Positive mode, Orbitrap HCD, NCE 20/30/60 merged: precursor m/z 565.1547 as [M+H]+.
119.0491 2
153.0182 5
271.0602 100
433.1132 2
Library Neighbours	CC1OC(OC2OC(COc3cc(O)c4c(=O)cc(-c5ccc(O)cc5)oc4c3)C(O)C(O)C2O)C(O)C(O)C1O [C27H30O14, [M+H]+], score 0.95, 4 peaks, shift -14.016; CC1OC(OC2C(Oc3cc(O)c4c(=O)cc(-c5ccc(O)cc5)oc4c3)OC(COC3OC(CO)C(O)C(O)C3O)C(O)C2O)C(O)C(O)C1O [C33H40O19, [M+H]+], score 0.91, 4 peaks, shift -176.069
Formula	C26H28O14
Class	Phenylpropanoids and polyketides > Flavonoids > Flavonoid glycosides
Np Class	Shikimates and Phenylpropanoids > Flavonoids > Flavones
Smiles	c1cc(-c2cc(=O)c3c(O)cc(OC4OC(CO)C(O)C(O)C4OC4OCC(O)(CO)C4O)cc3o2)ccc1O
Name	apiin
Reported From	Petroselinum crispum, Linum salsoloides, Limonium axillare, among others
